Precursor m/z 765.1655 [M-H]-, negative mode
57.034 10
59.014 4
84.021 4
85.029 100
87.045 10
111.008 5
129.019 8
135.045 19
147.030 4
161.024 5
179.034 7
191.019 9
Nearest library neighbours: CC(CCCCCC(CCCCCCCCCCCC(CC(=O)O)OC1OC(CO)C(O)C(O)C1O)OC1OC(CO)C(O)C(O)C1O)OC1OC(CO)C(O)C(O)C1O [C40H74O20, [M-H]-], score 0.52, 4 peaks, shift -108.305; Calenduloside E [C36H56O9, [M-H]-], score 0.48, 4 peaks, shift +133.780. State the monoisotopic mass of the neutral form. 766.1745. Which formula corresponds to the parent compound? C37H34O18. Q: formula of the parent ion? C37H33O18-. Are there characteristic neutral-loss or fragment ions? 179.034 = caffeate; 59.014 = acetate or sugar cross-ring ion. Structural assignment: c1(O)cc(C=CC(=O)OC(C(=O)O)C(OC(=O)C=Cc2ccc(O)c(O)c2)C(OC(=O)C=Cc2ccc(O)c(O)c2)C(OC(=O)C(C)C)C(=O)O)ccc1O. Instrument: Orbitrap ID-X. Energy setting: NCE 60%.
